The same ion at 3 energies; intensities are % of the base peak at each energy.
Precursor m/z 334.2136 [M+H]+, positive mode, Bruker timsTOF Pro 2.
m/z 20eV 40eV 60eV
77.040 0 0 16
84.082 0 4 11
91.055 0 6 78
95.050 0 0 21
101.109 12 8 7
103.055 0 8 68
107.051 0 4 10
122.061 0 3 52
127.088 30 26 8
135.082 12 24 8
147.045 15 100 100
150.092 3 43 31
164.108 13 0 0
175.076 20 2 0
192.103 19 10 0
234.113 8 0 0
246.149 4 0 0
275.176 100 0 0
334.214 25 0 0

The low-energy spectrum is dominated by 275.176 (C16H23N2O2+), the high-energy spectrum by 147.045 (C9H7O2+).
fragments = 275.176 C16H23N2O2+; 192.103 C11H14NO2+; 175.076 C11H11O2+; 164.108 C10H14NO+; 150.092 C9H12NO+; 147.045 C9H7O2+; 135.082 C9H11O+; 127.088 C6H11N2O+
formula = C18H27N3O3
smiles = CCOc1ccccc1C(CC(=O)N1CCC(CN)C1)NC(C)=O
